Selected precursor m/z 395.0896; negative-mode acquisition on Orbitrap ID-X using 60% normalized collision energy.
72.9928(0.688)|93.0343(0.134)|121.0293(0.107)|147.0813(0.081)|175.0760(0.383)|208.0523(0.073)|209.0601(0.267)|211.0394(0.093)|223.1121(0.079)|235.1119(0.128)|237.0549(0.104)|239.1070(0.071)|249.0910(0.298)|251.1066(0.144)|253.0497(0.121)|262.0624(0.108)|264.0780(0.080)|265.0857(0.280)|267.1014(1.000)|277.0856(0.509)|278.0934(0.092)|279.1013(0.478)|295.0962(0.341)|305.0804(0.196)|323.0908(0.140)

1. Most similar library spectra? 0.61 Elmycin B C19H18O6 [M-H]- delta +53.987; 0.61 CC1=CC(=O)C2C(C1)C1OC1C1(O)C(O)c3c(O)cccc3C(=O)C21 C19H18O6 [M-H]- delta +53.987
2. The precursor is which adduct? [M+Cl]-
3. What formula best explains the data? C19H20O7
4. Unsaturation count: 10
5. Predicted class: Benzenoids > Tetralins
6. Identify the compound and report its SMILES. CC1CC(=O)C2C(O)(C1)CC(O)C13OC21C(=O)c1cccc(O)c1C3O
